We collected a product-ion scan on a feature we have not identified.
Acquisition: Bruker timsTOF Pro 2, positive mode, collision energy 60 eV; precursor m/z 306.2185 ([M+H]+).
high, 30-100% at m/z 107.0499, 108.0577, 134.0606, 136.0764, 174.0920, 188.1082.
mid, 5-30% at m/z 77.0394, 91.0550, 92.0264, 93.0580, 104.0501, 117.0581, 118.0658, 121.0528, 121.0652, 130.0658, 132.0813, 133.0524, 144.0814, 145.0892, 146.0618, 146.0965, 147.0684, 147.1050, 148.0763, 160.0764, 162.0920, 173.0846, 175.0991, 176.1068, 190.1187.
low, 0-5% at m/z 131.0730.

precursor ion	C17H28N3O2+
fragments	188.1082 C12H14NO+, 136.0764 C8H10NO+, 134.0606 C8H8NO+
formula	C17H27N3O2
rdbe	6
smiles	CCC(C)NC(=O)NCC1CCN(c2cccc(OC)c2)C1
